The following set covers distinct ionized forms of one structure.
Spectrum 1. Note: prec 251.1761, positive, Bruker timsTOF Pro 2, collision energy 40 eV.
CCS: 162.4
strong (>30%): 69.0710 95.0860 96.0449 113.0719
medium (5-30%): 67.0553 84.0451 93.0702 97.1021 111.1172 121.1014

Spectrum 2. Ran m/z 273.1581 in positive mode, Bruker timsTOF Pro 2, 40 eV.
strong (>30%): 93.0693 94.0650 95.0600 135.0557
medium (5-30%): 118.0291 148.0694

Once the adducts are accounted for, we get 250.1688 from 251.1761 as [M+H]+, 250.1689 from 273.1581 as [M+Na]+.
1. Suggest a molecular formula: C14H22N2O2
2. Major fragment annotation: from the [M+Na]+ precursor, 135.0557 C7H7N2O+, 95.0600 C5H7N2+, 94.0650 C6H8N+, 93.0693 C7H9+
3. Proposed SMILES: Cc1conc1CNC(=O)CC1CCCCC1C
